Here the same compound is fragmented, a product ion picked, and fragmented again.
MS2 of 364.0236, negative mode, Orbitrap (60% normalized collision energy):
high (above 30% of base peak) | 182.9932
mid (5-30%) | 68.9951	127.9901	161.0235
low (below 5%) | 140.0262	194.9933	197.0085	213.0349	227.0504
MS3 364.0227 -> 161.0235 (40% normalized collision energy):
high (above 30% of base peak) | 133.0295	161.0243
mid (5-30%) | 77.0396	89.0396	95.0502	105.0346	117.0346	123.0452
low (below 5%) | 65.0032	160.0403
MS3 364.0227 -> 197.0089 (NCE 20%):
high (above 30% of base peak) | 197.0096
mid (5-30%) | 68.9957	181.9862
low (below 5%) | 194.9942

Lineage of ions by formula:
C14H11Cl2F3N3O- -(C8H6ClNO)-> C6H5ClF3N2-
{"adduct": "[M-H]-", "formula": "C14H12Cl2F3N3O", "smiles": "Cc1cccc(NC(=O)Cn2nc(C(F)(F)F)c(Cl)c2C)c1Cl"}
